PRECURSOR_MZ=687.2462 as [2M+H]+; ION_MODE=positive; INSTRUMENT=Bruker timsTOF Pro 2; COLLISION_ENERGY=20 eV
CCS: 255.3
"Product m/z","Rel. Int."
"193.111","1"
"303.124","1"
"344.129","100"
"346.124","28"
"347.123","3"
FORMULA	C17H18ClN5O
SMILES	n1(C)cnnc1C1CCN(C(=O)c2[nH]c3ccccc3c2Cl)CC1
